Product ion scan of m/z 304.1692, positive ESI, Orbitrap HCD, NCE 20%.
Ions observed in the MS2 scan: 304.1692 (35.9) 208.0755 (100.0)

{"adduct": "[M+H-H2O]+", "formula": "C21H23NO2", "smiles": "CC1CCC(N2C(=O)c3ccccc3C2(O)c2ccccc2)CC1"}
